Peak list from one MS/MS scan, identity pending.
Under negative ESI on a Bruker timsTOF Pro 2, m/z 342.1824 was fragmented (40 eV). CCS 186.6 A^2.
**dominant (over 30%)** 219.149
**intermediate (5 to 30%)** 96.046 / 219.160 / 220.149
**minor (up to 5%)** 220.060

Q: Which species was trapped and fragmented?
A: [M-H]-
Q: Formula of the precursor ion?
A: C19H24N3O3-
Q: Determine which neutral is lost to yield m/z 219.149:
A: C6H5NO2
Q: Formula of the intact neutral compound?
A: C19H25N3O3
Q: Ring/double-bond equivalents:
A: 9
Q: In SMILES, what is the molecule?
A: Cc1ccccc1C(C)(C)CNC(=O)CNC(=O)NCc1ccco1
